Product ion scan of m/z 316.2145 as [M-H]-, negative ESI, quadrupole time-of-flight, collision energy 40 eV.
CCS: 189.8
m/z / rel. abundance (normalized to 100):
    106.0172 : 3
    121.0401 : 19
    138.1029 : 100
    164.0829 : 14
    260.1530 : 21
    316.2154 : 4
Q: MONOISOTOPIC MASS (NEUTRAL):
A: 317.2216
Q: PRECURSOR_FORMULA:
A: C17H26N5O-
Q: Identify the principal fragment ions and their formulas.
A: 260.1530 C13H18N5O-, 138.1029 C7H12N3-, 121.0401 C6H5N2O-
Q: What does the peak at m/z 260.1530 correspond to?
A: C13H18N5O-
Q: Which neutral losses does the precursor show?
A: C4H8 (butene) to 260.1530
Q: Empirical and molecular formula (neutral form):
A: C17H27N5O
Q: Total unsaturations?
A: 7
Q: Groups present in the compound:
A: amide, pyrazole
Q: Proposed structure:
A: CC(C)(C)n1nc(C(C)(C)C)cc1NC(=O)Cc1cnn(C)c1
